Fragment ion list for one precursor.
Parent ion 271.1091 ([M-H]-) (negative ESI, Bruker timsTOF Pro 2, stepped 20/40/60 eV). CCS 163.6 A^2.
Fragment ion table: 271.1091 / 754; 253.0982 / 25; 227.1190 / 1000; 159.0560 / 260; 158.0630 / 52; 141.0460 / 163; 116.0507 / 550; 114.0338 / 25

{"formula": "C15H16N2O3", "smiles": "CC(NC(=O)c1cccc2cc[nH]c12)(C(=O)O)C1CC1"}
